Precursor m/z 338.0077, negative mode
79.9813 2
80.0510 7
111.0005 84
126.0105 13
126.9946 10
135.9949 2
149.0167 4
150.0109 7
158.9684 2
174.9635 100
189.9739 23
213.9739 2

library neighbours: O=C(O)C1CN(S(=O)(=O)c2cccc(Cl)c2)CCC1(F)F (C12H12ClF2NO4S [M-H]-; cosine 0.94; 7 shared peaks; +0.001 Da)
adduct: [M-H]-
formula: C12H12ClF2NO4S
smiles: c1(C(=O)O)ccc(Cl)cc1S(=O)(=O)NC1(C)CC(F)(F)C1
instrument: Bruker timsTOF Pro 2
collision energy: 60 eV
ccs: 164.7
